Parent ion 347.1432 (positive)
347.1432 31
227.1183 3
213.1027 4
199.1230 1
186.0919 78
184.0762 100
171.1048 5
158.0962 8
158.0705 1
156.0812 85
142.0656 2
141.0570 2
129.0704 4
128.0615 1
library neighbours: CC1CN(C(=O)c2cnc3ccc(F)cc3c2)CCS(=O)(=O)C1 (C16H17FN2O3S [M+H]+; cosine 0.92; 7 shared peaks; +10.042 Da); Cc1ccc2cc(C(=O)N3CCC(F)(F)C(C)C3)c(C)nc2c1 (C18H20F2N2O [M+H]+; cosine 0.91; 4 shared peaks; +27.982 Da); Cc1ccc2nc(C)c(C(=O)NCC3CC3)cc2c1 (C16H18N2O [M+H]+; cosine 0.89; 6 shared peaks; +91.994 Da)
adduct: [M+H]+
candidate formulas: C18H22N2O3S (+2.3 ppm), C16H19FN6S (-4.8 ppm), C13H26ClF2N2O2P (-8.5 ppm); 78 CHNOPSFCl formulas within 10 ppm
formula: C18H22N2O3S
smiles: Cc1ccc2cc(C(=O)N3CCS(=O)(=O)C(C)C3C)c(C)nc2c1
instrument: Bruker timsTOF Pro 2
collision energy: 40 eV
ccs: 184.5
